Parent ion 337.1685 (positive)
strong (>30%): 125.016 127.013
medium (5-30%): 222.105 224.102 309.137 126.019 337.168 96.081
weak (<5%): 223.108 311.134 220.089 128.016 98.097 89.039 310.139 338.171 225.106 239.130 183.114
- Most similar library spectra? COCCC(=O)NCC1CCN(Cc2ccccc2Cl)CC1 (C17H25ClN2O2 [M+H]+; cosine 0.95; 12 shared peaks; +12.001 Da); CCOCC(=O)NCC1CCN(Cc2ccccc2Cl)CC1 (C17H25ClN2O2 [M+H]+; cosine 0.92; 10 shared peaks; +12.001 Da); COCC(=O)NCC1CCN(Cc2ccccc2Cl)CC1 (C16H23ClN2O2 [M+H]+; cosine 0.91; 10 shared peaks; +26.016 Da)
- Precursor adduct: [M+H]+
- Predicted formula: C18H25ClN2O2
- Can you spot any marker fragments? 125.016 = chlorobenzyl
- What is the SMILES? O=C(NCC1CCN(Cc2ccccc2Cl)CC1)C1(O)CCC1
- MS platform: Bruker timsTOF Pro 2
- Which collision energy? 40 eV
- CCS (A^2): 175.2
